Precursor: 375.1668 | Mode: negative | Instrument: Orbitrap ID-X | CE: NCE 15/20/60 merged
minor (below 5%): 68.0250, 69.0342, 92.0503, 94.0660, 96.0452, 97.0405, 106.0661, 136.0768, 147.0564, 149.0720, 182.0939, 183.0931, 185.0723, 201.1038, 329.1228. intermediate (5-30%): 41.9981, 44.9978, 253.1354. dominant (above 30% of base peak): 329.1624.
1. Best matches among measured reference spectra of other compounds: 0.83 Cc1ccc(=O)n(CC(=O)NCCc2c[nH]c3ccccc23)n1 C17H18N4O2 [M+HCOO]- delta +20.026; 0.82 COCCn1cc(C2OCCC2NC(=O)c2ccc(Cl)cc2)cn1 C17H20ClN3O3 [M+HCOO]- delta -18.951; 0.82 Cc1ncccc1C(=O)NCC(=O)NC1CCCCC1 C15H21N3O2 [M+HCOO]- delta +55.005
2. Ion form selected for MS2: [M+HCOO]-
3. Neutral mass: 330.1692
4. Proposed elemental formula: C17H22N4O3
5. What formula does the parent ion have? C18H23N4O5-
6. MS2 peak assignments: 329.1624 C17H21N4O3-; 136.0768 C8H10NO-; 41.9981 CNO-
7. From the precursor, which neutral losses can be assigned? CH2O2 (formic acid from the adduct) to 329.1624
8. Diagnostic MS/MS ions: 41.9981 = cyanate
9. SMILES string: CC(NC(=O)Cn1cc(C2(O)CCOCC2)nn1)c1ccccc1
